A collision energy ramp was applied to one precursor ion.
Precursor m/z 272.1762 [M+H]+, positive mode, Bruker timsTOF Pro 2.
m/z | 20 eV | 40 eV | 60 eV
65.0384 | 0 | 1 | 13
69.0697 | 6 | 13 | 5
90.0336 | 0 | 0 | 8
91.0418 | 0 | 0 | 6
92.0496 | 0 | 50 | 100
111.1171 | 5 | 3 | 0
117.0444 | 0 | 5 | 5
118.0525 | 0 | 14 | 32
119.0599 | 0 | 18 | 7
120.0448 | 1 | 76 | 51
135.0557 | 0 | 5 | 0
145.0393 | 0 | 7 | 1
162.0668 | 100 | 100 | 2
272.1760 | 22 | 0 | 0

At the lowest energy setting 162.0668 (C8H8N3O+) is the base peak; at the highest, 92.0496 (C6H6N+) is.
Question: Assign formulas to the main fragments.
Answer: 162.0668 C8H8N3O+; 119.0599 C7H7N2+; 118.0525 C7H6N2+; 92.0496 C6H6N+; 69.0697 C5H9+; 65.0384 C5H5+
Question: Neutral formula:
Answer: C16H21N3O
Question: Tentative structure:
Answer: c1cc(NC2CCCCCCC2)cc(-c2nnco2)c1
